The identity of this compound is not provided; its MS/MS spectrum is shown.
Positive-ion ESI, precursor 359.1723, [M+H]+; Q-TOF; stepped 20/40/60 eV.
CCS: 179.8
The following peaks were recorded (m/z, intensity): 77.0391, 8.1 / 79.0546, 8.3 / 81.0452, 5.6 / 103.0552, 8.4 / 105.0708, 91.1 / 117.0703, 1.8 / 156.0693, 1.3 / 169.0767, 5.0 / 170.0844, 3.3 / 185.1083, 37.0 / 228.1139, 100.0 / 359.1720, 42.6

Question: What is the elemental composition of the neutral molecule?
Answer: C18H22N4O4
Question: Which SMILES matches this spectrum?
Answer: c1(CCn2ccnc2CNC(=O)N2CCOC(C(=O)O)C2)ccccc1
Question: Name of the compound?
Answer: 4-({[1-(2-phenylethyl)-1H-imidazol-2-yl]methyl}carbamoyl)morpholine-2-carboxylic acid
